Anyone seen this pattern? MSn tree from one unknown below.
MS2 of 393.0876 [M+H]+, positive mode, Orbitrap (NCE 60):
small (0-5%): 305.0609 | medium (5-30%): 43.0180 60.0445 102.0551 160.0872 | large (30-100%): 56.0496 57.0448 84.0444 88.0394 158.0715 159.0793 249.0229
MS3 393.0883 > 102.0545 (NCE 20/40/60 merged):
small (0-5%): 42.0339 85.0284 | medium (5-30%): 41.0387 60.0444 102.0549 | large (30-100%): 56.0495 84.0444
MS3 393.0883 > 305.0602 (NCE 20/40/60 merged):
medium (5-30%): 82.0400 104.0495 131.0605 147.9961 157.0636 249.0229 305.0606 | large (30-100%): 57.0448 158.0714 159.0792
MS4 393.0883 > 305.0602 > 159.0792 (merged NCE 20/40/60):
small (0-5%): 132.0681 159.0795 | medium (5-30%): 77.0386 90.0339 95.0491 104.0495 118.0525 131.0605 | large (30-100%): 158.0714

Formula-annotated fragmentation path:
C16H15ClFN6O3+ -(C12H7ClFN5O)-> C4H8NO2+
formula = C16H14ClFN6O3
smiles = c1cc(-c2nnn(CC(N)CC(=O)O)n2)ccc1Oc1ncc(Cl)cc1F
